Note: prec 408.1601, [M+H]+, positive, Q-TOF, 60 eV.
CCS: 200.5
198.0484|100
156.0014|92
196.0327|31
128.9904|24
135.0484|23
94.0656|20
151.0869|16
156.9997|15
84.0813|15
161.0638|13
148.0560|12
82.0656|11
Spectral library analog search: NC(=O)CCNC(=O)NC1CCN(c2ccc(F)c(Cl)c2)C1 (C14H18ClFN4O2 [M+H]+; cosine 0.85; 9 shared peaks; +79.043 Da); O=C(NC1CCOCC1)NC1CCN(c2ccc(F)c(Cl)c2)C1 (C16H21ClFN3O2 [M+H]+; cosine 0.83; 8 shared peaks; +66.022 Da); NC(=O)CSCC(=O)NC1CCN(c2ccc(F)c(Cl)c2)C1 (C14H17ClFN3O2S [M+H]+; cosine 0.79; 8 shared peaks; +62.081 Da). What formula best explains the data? C19H23ClFN5O2. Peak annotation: 198.0484 C10H10ClFN+, 196.0327 C10H8ClFN+, 156.0014 C7H4ClFN+, 151.0869 C8H11N2O+, 135.0484 C8H6FN+, 128.9904 C6H3ClF+, 94.0656 C6H8N+, 84.0813 C5H10N+. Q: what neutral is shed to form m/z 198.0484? C9H14N4O2. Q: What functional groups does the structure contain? aniline nitrogen; urea; benzene ring; piperidine; pyrrolidine; aryl fluoride; aryl chloride. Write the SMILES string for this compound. Cc1noc(C2CCN(C(=O)NC3CCN(c4ccc(Cl)c(F)c4)C3)CC2)n1.
